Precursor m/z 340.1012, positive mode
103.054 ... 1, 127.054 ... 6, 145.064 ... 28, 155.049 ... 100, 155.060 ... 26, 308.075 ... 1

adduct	[M+H]+
neutral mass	339.0929
candidate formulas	C13H23Cl2N3OS (+0.1 ppm), C19H17NO3S (+3.0 ppm), C13H19F2NO5S (-3.8 ppm), C11H13F4N5O3 (-4.5 ppm); 37 CHNOPSFCl formulas within 5 ppm
formula	C19H17NO3S
fragments	155.049 C11H7O+; 127.054 C10H7+
class	Naphthalenecarboxylic acids and derivatives
groups	ester; amide; methoxy; benzene ring; thiophene
smiles	CCc1cc(C(=O)OC)c(NC(=O)c2cccc3ccccc23)s1
instrument	Orbitrap ID-X
collision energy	NCE 15/20/60 merged
